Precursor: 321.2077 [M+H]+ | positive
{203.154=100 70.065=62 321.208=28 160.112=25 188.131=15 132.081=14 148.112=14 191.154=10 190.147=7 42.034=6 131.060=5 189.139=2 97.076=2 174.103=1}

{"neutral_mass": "320.2001", "formula": "C20H24N4", "fragments": "203.154 C13H19N2+, 191.154 C12H19N2+, 190.147 C12H18N2+, 188.131 C12H16N2+, 160.112 C11H14N+, 148.112 C10H14N+, 132.081 C9H10N+, 70.065 C4H8N+", "rdbe": "11", "smiles": "Cc1ccc(N2CCN(Cc3nc4ccccc4[nH]3)CC2)cc1C", "instrument": "Orbitrap ID-X", "collision_energy": "stepped or merged NCE 20/30/60"}
